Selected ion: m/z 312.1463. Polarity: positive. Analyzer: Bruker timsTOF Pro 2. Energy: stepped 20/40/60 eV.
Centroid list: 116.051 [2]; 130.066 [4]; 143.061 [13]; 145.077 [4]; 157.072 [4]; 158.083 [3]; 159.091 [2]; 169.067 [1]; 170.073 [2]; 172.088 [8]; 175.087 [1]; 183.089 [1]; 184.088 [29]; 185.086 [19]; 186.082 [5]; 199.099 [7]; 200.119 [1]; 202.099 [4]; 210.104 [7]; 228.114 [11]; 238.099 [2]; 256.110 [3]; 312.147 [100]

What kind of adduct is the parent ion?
[M+H]+
MONOISOTOPIC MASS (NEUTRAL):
311.1382
What's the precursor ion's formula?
C16H18N5O2+
Key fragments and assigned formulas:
228.114 C13H14N3O+, 210.104 C13H12N3+, 202.099 C11H12N3O+, 186.082 C11H10N2O+, 184.088 C11H10N3+, 172.088 C10H10N3+, 145.077 C9H9N2+, 143.061 C9H7N2+
Annotate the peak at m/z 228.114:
C13H14N3O+
What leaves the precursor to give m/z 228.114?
C3H4N2O
Proposed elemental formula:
C16H17N5O2
RDBE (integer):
11
Which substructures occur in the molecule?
alcohol; aniline nitrogen; benzene ring; pyrrolidine; pyrimidine
Which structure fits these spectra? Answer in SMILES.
Cc1noc(C2CC(O)CN2c2ncnc3c(C)cccc23)n1
